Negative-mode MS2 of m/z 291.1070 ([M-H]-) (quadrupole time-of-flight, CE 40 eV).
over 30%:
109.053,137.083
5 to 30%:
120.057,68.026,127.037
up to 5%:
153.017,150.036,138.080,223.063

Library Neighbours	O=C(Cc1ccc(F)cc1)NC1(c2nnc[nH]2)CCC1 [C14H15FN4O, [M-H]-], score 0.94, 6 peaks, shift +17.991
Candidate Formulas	C6H16ClF3N8 (+1.4 ppm), C14H14F2N4O (+2.4 ppm), C13H19ClF2N2O (-3.8 ppm), C15H23Cl2F (-6.2 ppm); 31 CHNOPSFCl formulas within 10 ppm
Formula	C14H14F2N4O
Fragments	137.083 C6H9N4-; 120.057 C6H6N3-; 68.026 C2H2N3-
Rdbe	9
Smiles	O=C(Cc1cccc(F)c1F)NC1(c2nnc[nH]2)CCC1
